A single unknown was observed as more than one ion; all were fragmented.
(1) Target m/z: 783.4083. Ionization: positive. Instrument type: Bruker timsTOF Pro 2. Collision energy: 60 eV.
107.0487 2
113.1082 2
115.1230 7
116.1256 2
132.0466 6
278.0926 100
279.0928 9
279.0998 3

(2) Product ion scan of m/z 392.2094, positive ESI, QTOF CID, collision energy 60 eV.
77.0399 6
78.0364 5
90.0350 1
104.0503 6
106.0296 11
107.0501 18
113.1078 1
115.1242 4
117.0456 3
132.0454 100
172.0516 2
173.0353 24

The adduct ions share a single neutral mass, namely 391.2005 from 783.4083 as [2M+H]+, 391.2021 from 392.2094 as [M+H]+.
Elemental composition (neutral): C22H25N5O2
Assign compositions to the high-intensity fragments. from the [2M+H]+ precursor, 278.0926 C16H12N3O2+; 132.0466 C8H6NO+; 115.1230 C6H15N2+
Structure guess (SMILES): c1cncc(-c2cc(C(=O)Nc3ccc(CN4CCN(CC)CC4)cc3)no2)c1
